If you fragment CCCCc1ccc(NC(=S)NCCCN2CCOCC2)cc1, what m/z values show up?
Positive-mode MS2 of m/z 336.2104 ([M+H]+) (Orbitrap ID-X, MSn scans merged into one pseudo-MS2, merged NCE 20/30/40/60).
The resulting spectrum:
249.1420	999	C14H21N2S+
90.0371	380	C3H8NS+
336.2098	68	C18H30N3OS+
58.0651	61	C3H8N+
71.9901	61	C2H2NS+
175.1230	57
187.0899	55	C8H15N2OS+
106.0650	51	C7H8N+
73.0105	48	C3H5S+
62.0058	43	CH4NS+
100.0756	30	C5H10NO+
91.0541	29	C7H7+
75.0262	27
192.0842	21	C11H14NS+
46.9950	20	CH3S+
